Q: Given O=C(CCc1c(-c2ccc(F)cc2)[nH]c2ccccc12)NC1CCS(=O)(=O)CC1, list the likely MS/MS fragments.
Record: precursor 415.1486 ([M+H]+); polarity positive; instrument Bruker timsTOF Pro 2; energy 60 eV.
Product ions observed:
**major** 224.088 [C15H11FN+]	197.077
**moderate** 196.069	223.079	222.072 [C15H9FN+]	204.081	177.070 [C14H9+]
CCS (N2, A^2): 187.1
